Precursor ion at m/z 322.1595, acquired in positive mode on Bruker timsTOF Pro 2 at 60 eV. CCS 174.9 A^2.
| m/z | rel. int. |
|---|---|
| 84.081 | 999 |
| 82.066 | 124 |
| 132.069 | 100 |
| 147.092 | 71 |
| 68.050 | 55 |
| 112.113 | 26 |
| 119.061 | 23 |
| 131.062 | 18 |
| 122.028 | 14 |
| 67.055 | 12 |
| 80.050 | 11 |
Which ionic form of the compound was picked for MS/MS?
[M+H]+
So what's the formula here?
C16H23N3O2S
Please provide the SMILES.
CCc1nc2ccccc2n1C1CCCN(S(=O)(=O)CC)C1
